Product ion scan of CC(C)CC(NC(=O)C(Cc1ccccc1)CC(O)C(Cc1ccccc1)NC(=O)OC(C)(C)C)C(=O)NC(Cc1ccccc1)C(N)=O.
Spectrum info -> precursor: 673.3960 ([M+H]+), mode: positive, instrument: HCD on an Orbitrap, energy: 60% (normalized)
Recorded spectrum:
(117.070, 1000), (120.081, 858), (86.096, 745), (91.054, 693), (129.070, 472), (146.096, 458), (145.065, 378), (278.155, 105), (115.054, 98), (105.070, 69), (250.160, 60), (170.097, 54), (131.086, 49), (103.054, 45), (186.091, 44), (134.096, 39)
